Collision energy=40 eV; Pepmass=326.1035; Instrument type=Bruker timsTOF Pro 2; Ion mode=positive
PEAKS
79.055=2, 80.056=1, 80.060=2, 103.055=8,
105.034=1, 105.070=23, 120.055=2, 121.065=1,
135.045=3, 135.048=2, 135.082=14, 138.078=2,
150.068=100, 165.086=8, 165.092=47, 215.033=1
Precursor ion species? [M+Na]+
Mass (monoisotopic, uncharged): 303.1140
Deduce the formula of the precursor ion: C13H21NNaO5S+
Annotate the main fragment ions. 165.092 C10H13O2+; 150.068 C9H10O2+; 135.082 C9H11O+; 105.070 C8H9+; 103.055 C8H7+
Give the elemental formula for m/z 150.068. C9H10O2+
Seeing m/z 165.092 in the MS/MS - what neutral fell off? C3H8NNaO3S
MolecularFormula: C13H21NO5S
In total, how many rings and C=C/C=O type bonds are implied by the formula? 4
Which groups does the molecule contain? methoxy; sulfonamide; benzene ring
Putative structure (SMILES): COCCS(=O)(=O)NC(C)c1cc(OC)ccc1OC
Name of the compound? N-[1-(2,5-dimethoxyphenyl)ethyl]-2-methoxyethane-1-sulfonamide
